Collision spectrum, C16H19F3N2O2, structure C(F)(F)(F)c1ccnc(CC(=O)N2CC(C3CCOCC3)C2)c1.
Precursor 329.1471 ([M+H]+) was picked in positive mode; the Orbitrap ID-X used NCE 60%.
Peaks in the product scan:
[188.0319,10] [C8H5F3NO+] [187.0479,5] [C8H6F3N2+] [178.0474,100]
[160.0368,8] [C7H5F3N+] [142.1226,2] [C8H16NO+] [140.0306,7] [C7H4F2N+]
[96.0807,3] [C6H10N+] [95.0855,4] [C7H11+] [91.0541,2] [C7H7+]
[83.0491,3] [C5H7O+] [81.0698,4] [C6H9+] [79.0542,5] [C6H7+]
[67.0541,7] [C5H7+] [56.0495,3] [C3H6N+] [55.0542,7] [C4H7+]
